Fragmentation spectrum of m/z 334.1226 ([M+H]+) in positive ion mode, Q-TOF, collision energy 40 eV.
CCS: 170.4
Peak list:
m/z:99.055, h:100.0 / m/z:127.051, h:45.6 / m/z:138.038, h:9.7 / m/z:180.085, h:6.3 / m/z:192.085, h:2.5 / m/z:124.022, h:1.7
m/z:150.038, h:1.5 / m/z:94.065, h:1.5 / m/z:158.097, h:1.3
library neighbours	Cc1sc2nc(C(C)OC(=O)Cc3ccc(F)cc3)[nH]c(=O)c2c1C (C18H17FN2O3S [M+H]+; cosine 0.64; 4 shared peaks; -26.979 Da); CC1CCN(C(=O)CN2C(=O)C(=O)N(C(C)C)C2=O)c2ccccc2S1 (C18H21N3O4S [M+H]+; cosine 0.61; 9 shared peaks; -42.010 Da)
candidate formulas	C16H19N3O3S (+1.8 ppm), C21H16FNO2 (-3.6 ppm), C15H24ClNO3S (-3.7 ppm), C11H26Cl2N3O2P (+4.1 ppm), C9H24N3O6PS (+8.9 ppm); 68 CHNOPSFCl formulas within 10 ppm
formula	C16H19N3O3S
precursor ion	C16H20N3O3S+
fragments	138.038 C7H8NS+, 127.051 C5H7N2O2+, 99.055 C4H7N2O+
smiles	CC1CCN(C(=O)CN2C(=O)CN(C)C2=O)c2ccccc2S1
name	1-methyl-3-[2-(2-methyl-2,3,4,5-tetrahydro-1,5-benzothiazepin-5-yl)-2-oxoethyl]imidazolidine-2,4-dione
